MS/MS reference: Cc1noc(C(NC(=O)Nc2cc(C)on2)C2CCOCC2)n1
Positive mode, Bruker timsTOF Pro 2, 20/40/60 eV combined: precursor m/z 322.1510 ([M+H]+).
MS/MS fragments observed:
67.0544 4 C5H7+
69.0083 2 C2HN2O+
69.0449 3 C3H5N2+
69.9924 10
79.0543 3 C6H7+
83.0240 5 C3H3N2O+
97.0653 27 C6H9O+
99.0557 12 C4H7N2O+
114.0920 63 C6H12NO+
125.0351 100 C5H5N2O2+
198.1242 21 C9H16N3O2+
Collision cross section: 175.3
